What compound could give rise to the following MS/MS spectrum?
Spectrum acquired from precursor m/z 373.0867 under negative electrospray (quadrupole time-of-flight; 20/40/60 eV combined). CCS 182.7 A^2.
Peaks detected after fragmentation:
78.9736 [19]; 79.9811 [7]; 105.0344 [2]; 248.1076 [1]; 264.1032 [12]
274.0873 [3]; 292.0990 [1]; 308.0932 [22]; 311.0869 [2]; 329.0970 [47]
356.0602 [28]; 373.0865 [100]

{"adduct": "[M-H]-", "formula": "C18H18N2O5S", "groups": "carboxylic acid, amide, sulfonamide, benzene ring", "smiles": "O=S(N)(=O)Cc1cccc(C(=O)N2Cc3ccccc3CC2C(=O)O)c1", "name": "2-[3-(sulfamoylmethyl)benzoyl]-1,2,3,4-tetrahydroisoquinoline-3-carboxylic acid"}
